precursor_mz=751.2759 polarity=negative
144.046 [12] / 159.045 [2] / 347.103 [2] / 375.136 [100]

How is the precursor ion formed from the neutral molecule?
[2M-H]-
Elemental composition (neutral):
C22H20N2O4
Annotation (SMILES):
CCOc1cccc2cc(C(C)NC(=O)c3c[nH]c(=O)c4ccccc34)oc12
Which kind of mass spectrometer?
Bruker timsTOF Pro 2
Collision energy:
20/40/60 eV combined
Collision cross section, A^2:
270.3
